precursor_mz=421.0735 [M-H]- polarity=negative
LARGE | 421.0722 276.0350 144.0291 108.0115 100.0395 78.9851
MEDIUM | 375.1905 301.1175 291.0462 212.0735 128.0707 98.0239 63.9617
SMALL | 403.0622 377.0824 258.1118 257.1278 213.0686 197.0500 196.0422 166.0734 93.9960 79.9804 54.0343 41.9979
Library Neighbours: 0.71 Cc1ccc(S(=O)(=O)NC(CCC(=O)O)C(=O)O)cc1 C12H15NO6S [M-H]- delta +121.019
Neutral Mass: 422.0818
Formula: C15H22N2O8S2
Fragments: 144.0291 C5H6NO4-, 108.0115 C2H6NO2S-, 100.0395 C4H6NO2-, 78.9851 CH3O2S-, 63.9617 O2S-
Smiles: Cc1ccc(S(=O)(=O)NC(CCC(=O)O)C(=O)O)c(C)c1N(C)S(C)(=O)=O
Instrument: Orbitrap ID-X
Collision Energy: merged NCE 20/30/60
